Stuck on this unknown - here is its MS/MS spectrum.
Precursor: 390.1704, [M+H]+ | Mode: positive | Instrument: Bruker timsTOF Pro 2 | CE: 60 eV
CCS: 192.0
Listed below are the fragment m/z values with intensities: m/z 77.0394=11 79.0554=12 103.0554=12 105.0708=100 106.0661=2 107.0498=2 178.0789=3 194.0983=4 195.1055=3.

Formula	C24H23NO4
Smiles	Cc1cccc(COc2cccc(CC(=O)Nc3cccc(CC(=O)O)c3)c2)c1
Name	2-[3-(2-{3-[(3-methylphenyl)methoxy]phenyl}acetamido)phenyl]acetic acid
